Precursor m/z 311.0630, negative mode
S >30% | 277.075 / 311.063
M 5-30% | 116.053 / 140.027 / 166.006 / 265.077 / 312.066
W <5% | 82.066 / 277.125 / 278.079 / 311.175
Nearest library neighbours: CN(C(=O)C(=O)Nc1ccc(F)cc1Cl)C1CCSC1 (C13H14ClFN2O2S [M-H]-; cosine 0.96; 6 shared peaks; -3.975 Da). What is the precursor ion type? [M-H]-. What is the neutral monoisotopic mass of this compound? 312.0699. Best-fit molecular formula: C14H17ClN2O2S. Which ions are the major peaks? 277.075 C14H14ClN2O2-; 265.077 C13H14ClN2O2-; 166.006 C8H5ClNO-; 140.027 C7H7ClN-; 116.053 C5H10NS-. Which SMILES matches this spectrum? Cc1ccc(NC(=O)C(=O)N(C)C2CCSC2)c(Cl)c1. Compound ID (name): N'-(2-chloro-4-methylphenyl)-N-methyl-N-(thiolan-3-yl)ethanediamide. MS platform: Bruker timsTOF Pro 2. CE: 20 eV. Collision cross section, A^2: 174.5.
